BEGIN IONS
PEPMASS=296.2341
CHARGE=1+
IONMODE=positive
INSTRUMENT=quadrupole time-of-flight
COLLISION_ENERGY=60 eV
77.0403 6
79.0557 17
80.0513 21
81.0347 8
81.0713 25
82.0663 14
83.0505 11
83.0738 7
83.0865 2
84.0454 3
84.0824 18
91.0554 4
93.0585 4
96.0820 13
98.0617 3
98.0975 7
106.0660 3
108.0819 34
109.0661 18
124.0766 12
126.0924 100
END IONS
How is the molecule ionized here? [M+H]+
Formula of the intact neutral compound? C16H29N3O2
What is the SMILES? CC(C)CNC(=O)N1CCCC(CC(=O)NCC2CC2)C1
